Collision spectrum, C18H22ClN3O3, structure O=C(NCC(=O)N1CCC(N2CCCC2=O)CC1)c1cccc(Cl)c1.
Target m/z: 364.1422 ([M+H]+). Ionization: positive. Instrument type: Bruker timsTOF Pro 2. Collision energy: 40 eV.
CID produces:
# dominant (above 30% of base peak)
84.0812 [C5H10N+]; 138.9952 [C7H4ClO+]; 169.1343 [C9H17N2O+]
# intermediate (5-30%)
111.0002 [C6H4Cl+]; 124.0763 [C7H10NO+]; 152.1079 [C9H14NO+]; 168.0219 [C8H7ClNO+]
# minor (below 5%)
82.0657 [C5H8N+]; 86.0606 [C4H8NO+]; 126.0557 [C6H8NO2+]; 209.1292 [C11H17N2O2+]
